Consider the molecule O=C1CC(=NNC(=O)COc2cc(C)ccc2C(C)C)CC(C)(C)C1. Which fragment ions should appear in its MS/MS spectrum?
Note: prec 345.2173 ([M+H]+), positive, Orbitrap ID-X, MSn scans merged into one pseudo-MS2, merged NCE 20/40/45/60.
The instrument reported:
- strong: 195.1127 167.1178 122.0599 152.1068 345.2167 95.0490 67.0541 139.0864 123.0677
- medium: 138.0912 94.0650 68.0130 83.0364 181.0972 55.0178 51.0229
